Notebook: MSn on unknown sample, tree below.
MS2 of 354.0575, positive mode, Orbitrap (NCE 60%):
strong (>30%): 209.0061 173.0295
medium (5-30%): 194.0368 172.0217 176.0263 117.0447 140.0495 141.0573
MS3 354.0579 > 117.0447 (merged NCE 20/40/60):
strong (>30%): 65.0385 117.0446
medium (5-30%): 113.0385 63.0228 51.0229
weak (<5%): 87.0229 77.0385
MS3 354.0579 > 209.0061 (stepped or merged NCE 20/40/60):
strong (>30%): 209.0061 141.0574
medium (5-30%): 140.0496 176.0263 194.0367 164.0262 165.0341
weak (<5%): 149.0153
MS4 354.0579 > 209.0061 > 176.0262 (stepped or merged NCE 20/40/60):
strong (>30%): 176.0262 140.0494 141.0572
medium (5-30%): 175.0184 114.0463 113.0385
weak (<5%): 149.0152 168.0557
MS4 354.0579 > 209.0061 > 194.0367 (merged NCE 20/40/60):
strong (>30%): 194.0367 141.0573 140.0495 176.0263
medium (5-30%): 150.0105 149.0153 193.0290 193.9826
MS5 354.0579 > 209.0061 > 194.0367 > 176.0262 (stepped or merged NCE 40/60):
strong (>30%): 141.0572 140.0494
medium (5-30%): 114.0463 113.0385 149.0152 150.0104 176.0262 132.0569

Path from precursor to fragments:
C17H13ClN5S+ -(C7H5N4)-> C10H8ClNS+ -(HS)-> C10H7ClN+
- How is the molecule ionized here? [M+H]+
- Determine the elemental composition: C17H12ClN5S
- Please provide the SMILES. c1c(Sc2nnnn2-c2ccccc2)nc2ccc(Cl)cc2c1C
